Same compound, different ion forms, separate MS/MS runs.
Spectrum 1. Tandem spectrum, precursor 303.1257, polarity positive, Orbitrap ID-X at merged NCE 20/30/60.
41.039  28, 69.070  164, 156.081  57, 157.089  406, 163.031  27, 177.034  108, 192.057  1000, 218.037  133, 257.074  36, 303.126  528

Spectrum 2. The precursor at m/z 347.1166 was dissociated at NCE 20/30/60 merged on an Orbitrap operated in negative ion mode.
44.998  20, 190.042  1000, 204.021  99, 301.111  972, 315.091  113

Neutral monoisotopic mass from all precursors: 302.1184 from 303.1257 as [M+H]+, 302.1184 from 347.1166 as [M+HCOO]-.
Formula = C17H19ClN2O
Fragments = from the [M+HCOO]- precursor, 301.111 C17H18ClN2O-; 204.021 C11H7ClNO-; 190.042 C11H9ClN-
Smiles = c1(-c2cc(C(=O)NC3CCCC3)c(C)[nH]2)ccc(Cl)cc1
